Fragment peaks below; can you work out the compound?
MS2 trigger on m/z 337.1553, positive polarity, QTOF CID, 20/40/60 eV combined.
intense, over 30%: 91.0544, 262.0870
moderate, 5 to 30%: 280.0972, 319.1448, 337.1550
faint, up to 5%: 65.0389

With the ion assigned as [M+H]+, the free molecule has mass 337.1553 - 1.0073 = 336.1480.
Searched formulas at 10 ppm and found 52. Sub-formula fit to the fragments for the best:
C13H20N8OS -0.2 ppm, 100%
C20H20N2O3 +1.9 ppm, 100%
C10H18F2N8O3 +3.1 ppm, 100%
C12H24N4O5S +3.8 ppm, 100%
Coverage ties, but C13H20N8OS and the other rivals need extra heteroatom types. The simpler C20H20N2O3 is right (+1.9 ppm; RDBE 12).
Fragment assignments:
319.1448 C20H19N2O2+, loss of water (H2O)
262.0870 C17H12NO2+, loss of C3H9NO
91.0544 C7H7+, loss of C13H14N2O3; benzyl/tropylium
Substructures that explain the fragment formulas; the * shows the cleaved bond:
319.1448 *CC(C)NC(=O)c1cn(Cc2ccccc2)c2ccccc2c1=O
262.0870 *C(=O)c1cn(Cc2ccccc2)c2ccccc2c1=O
91.0544 *Cc1ccccc1
Assigned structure CC(CO)NC(=O)c1cn(Cc2ccccc2)c2ccccc2c1=O; molecular formula C20H20N2O3.
